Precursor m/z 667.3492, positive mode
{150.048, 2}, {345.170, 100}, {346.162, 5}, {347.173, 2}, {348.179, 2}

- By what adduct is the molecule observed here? [2M+Na]+
- What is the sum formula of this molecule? C19H22N4O
- Ion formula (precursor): C38H44N8NaO2+
- Instrument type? Bruker timsTOF Pro 2
- CE: stepped 20/40/60 eV
- CCS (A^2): 241.6
